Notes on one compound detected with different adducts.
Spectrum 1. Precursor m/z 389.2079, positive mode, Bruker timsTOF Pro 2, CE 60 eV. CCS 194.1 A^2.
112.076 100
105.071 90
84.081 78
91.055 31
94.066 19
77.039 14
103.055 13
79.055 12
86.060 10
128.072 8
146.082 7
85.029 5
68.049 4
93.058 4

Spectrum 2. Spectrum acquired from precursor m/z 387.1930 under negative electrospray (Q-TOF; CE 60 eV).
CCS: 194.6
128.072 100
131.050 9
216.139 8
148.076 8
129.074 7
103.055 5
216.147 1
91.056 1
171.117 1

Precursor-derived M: 388.2006 from 389.2079 as [M+H]+, 388.2003 from 387.1930 as [M-H]-.
formula	C21H28N2O5
fragments	from the [M-H]- precursor, 216.139 C14H18NO-, 148.076 C9H10NO-, 131.050 C9H7O-, 128.072 C6H10NO2-, 103.055 C8H7-
smiles	O=C(O)CC1CN(C(=O)C2CCN(C(=O)CCc3ccccc3)CC2)CCO1
name	2-{4-[1-(3-phenylpropanoyl)piperidine-4-carbonyl]morpholin-2-yl}acetic acid
